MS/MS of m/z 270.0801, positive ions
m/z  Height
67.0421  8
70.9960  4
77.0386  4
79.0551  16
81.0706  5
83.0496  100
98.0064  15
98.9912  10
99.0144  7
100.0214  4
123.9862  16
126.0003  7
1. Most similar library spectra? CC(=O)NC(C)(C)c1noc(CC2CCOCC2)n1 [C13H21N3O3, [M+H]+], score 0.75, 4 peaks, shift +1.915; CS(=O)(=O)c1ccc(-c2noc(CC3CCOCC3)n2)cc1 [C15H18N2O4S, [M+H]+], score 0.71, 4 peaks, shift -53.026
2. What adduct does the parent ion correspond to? [M+H]+
3. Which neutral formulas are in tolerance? C12H15NO4S (+2.4 ppm), C7H16ClN5O2S (+5.6 ppm), C10H12FN5OS (-6.8 ppm); 22 CHNOPSFCl formulas within 10 ppm
4. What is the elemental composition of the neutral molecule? C12H15NO4S
5. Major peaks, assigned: 123.9862 C5H2NOS+; 98.9912 C4H3OS+; 98.0064 C4H4NS+; 83.0496 C5H7O+; 79.0551 C6H7+
6. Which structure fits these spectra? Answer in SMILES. O=C(CC1CCOCC1)Nc1cc(C(=O)O)cs1
7. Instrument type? Bruker timsTOF Pro 2
8. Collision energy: 60 eV
9. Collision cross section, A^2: 164.0
